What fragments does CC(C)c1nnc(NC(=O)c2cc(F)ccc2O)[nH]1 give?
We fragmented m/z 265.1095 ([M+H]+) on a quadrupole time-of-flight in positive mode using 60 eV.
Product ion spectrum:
high (over 30%): 85.052,111.067,112.075,127.099
mid (5 to 30%): 83.030,111.026,139.020,231.068
low (up to 5%): 110.072,137.046
CCS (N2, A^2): 160.8
